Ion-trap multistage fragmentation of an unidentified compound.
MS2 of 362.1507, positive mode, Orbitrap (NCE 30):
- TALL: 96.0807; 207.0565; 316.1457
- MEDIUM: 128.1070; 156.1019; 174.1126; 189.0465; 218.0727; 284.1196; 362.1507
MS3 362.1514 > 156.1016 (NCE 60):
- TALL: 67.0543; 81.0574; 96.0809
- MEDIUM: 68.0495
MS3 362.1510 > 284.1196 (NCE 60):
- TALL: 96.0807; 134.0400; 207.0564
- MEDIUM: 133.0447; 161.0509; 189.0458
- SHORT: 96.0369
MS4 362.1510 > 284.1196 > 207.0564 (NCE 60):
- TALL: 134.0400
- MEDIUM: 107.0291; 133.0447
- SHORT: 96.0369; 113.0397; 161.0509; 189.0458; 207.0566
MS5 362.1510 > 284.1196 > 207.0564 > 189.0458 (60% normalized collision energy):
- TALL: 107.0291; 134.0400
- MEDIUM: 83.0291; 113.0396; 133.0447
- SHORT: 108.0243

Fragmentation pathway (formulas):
C18H21FN3O4+ -(C10H7FN2O2)-> C8H14NO2+
C18H21FN3O4+ -(C2H6O3)-> C16H15FN3O+ -(C3H8FN)-> C13H7N2O+ -(H2O)-> C13H5N2+
Which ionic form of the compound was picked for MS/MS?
[M+H]+
Write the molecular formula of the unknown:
C18H20FN3O4
Proposed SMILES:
COCC1(C(=O)O)CCN(C(=O)c2cc(-c3ccc(F)cc3)n[nH]2)CC1
